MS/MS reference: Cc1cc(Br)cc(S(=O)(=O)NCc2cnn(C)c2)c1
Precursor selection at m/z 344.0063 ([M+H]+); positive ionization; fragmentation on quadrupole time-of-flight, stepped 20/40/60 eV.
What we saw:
83.060|45% <C4H7N2+>, 90.047|12% <C7H6+>, 95.061|100% <C5H7N2+>, 110.072|15% <C5H8N3+>, 168.965|23% <C7H6Br+>, 234.925|7%, 344.007|36% <C12H15BrN3O2S+>
Ion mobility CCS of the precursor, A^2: 175.3
